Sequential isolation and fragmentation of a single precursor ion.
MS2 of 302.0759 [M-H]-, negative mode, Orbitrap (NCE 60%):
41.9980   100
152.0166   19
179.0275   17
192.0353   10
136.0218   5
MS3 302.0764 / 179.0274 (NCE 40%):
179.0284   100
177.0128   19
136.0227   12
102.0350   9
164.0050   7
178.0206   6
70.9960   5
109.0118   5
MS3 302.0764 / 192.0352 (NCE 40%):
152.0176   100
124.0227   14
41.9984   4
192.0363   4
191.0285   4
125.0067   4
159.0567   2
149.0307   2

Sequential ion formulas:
C15H13FN3OS-, minus C7H6FN gives C8H7N2OS-
C15H13FN3OS-, minus C6H5FN gives C9H8N2OS-
{"formula": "C15H14FN3OS", "smiles": "Cc1sc2nc(CNc3ccc(F)cc3)[nH]c(=O)c2c1C"}
